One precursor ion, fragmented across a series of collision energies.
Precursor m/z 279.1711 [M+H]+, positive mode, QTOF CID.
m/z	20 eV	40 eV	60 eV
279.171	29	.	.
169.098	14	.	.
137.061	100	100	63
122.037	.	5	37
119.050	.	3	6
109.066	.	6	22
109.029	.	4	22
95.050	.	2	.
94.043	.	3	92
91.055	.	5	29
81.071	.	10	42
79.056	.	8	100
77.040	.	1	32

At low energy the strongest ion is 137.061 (C8H9O2+), but at high energy 79.056 (C6H7+) outgrows it.
1. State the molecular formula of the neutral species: C15H22N2O3
2. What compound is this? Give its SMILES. C1CN(C(=O)c2ccoc2C(C)C)CC1C(=O)N(C)C
